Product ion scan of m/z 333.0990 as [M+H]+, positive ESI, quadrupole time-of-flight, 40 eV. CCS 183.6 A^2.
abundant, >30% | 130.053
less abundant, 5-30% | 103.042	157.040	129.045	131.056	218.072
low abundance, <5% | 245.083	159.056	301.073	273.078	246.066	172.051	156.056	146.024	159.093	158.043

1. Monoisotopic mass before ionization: 332.0909
2. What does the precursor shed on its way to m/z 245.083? C3H4O3
3. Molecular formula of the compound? C18H12N4O3
4. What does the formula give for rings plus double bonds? 15
5. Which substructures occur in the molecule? ester; methoxy; benzene ring; pyridine
6. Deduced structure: COC(=O)c1cccc(-c2noc(-c3ccnc4ccncc34)n2)c1
